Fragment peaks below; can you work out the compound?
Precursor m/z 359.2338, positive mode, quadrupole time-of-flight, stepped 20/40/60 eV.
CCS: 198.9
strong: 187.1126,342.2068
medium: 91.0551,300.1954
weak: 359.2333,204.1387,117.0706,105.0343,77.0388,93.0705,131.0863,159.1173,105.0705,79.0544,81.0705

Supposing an [M+H]+ ion, M works out to 359.2338 - 1.0073 = 358.2265 Da.
Only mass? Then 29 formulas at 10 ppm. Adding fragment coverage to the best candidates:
C21H30N2O3 +2.5 ppm, 100%
C11H28F2N8O3 +3.6 ppm, 90%
C19H27FN6 -4.5 ppm, 95%
C17H26N8O +10.0 ppm, 100%
The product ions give C21H30N2O3 and C17H26N8O the same support; formula: C21H30N2O3 (+2.5 ppm, RDBE 8).
MS2 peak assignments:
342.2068 C21H28NO3+, loss of ammonia (H3N)
300.1954 C19H26NO2+, loss of C2H5NO
204.1387 C13H18NO+, loss of C8H13NO2
187.1126 C13H15O+, loss of C8H16N2O2
91.0551 C7H7+, loss of C14H24N2O3; benzyl/tropylium
Suggested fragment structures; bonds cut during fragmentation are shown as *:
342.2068 *C(=O)CC(NC(=O)c1ccc(C2CCCCC2)cc1)C1CCOCC1
300.1954 *C(NC(=O)c1ccc(C2CCCCC2)cc1)C1CCOCC1
204.1387 *NC(=O)c1ccc(C2CCCCC2)cc1
187.1126 *C(=O)c1ccc(C2CCCCC2)cc1
The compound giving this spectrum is 3-[(4-cyclohexylphenyl)formamido]-3-(oxan-4-yl)propanamide, C21H30N2O3, SMILES NC(=O)CC(NC(=O)c1ccc(C2CCCCC2)cc1)C1CCOCC1.
